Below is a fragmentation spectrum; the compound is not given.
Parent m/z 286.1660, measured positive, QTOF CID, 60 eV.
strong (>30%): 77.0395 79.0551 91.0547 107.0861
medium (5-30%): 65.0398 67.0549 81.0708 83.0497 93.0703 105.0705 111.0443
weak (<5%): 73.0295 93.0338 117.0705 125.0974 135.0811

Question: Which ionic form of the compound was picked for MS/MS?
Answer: [M+H]+
Question: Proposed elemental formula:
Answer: C14H23NO5
Question: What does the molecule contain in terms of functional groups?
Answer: carboxylic acid, amide, alcohol, methoxy
Question: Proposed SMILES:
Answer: COC(CO)CNC(=O)C12CCC(C(=O)O)(CC1)CC2
